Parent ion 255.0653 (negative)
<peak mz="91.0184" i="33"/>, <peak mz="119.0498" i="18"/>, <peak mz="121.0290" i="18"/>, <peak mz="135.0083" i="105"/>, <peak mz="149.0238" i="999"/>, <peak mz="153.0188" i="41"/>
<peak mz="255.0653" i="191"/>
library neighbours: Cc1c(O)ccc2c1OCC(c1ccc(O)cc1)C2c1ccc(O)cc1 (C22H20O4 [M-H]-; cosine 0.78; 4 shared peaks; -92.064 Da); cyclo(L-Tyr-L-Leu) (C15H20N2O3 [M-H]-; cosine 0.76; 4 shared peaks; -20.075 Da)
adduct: [M-H]-
formula: C15H12O4
fragments: 149.0238 C8H5O3-, 135.0083 C7H3O3-, 91.0184 C6H3O-
name: dihydrodaidzein
smiles: O=C1c2ccc(O)cc2OCC1c1ccc(O)cc1
instrument: Orbitrap ID-X
collision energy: NCE 30%
